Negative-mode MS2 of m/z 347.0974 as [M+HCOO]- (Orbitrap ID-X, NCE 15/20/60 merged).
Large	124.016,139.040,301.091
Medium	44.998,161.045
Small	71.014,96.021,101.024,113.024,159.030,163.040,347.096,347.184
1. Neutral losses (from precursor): CH2O2 (formic acid from the adduct) to 301.091
2. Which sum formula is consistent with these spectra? C13H18O8
3. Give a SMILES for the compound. COc1cc(O)cc(OC2OC(CO)C(O)C(O)C2O)c1
4. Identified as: 3-methoxy-5-hydroxyphenol-1-O-beta-d-glucopyranoside
